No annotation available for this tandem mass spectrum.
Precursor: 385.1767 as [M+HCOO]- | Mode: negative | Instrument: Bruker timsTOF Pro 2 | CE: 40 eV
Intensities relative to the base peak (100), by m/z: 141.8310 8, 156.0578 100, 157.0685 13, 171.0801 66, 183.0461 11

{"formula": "C20H24N2O3", "smiles": "COc1ccc2cccc(CC(=O)NC3CCCC(C(N)=O)C3)c2c1"}
